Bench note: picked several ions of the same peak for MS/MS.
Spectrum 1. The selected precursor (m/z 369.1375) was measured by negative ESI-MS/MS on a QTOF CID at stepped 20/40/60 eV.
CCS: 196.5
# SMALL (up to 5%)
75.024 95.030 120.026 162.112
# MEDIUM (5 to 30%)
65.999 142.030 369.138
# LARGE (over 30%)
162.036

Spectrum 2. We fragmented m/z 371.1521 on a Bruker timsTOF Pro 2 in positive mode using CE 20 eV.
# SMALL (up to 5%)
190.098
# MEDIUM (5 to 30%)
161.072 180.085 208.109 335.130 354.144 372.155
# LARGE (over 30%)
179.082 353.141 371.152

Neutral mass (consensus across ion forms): 370.1448 from 369.1375 as [M-H]-, 370.1448 from 371.1521 as [M+H]+
1. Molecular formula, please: C19H19FN4O3
2. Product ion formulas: from the [M+H]+ precursor, 353.141 C19H18FN4O2+; 335.130 C19H16FN4O+; 190.098 C10H12N3O+
3. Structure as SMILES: CC1Cc2c(C(=O)NCc3cc(-c4ccccc4F)on3)n[nH]c2C(C)O1
